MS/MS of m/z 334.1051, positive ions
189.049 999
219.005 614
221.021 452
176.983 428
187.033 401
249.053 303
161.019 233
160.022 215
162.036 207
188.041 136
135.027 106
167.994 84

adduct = [M+H]+
candidate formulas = C11H14F3N7S (-1.6 ppm), C9H21Cl2N5O4 (+2.3 ppm), C16H19N3OS2 (+2.6 ppm); 72 CHNOPSFCl formulas within 10 ppm
formula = C16H19N3OS2
precursor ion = C16H20N3OS2+
smiles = c1(SC(C)C(=O)NC2CC2)ncnc2sc3c(c12)CCCC3
instrument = Bruker timsTOF Pro 2
collision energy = 60 eV
ccs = 178.2
